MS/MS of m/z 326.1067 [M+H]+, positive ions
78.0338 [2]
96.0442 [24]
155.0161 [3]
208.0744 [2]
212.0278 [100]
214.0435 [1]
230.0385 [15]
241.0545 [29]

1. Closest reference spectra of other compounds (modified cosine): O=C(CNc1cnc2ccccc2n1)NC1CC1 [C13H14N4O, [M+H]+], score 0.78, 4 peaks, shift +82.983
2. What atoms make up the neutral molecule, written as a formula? C16H15N5OS
3. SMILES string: O=C(CNc1nc(-c2ccccn2)nc2sccc12)NC1CC1
4. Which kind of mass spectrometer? Orbitrap ID-X
5. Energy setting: NCE 60
